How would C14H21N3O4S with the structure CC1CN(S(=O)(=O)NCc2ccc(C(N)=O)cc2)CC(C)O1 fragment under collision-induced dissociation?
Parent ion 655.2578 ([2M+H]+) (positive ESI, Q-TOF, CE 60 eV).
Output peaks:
134.0605  1.00
106.0656  0.31
132.0453  0.06
112.0765  0.03
CCS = 248.6
